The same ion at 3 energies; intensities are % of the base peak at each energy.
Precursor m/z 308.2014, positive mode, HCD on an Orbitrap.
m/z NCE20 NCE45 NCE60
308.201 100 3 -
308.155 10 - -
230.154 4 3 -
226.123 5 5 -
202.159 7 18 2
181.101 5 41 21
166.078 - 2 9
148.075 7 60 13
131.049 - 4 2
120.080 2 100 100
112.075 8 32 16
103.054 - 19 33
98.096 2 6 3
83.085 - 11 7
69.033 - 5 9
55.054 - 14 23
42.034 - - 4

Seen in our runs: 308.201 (C21H26NO+) tops the low-energy scan, 120.080 (C8H10N+) tops the high-energy scan.
Adduct	[M+H]+
Fragments	202.159 C14H20N+, 181.101 C14H13+, 148.075 C9H10NO+, 120.080 C8H10N+, 112.075 C6H10NO+, 103.054 C8H7+, 83.085 C6H11+, 55.054 C4H7+
Formula	C21H25NO
Smiles	CC(C(=O)NC1CCCCC1)(c1ccccc1)c1ccccc1
Name	N-cyclohexyl-2,2-diphenylpropanamide
